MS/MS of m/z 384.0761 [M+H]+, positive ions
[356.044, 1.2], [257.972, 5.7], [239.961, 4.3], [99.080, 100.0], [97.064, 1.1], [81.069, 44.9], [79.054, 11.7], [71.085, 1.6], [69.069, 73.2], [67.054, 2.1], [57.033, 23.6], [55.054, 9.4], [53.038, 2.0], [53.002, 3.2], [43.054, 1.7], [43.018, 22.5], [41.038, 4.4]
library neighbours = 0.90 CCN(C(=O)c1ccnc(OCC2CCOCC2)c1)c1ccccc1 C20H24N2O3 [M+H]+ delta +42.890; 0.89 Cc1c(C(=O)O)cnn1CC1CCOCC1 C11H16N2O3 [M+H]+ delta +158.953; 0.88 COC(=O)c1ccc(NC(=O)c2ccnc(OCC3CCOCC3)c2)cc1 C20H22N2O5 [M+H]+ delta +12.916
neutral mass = 383.0691
formula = C18H19Cl2NO4
fragments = 99.080 C6H11O+, 81.069 C6H9+, 69.069 C5H9+
smiles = CCOC(=O)c1cn(CC2CCOCC2)c2cc(Cl)cc(Cl)c2c1=O
instrument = Orbitrap ID-X
collision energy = NCE 60
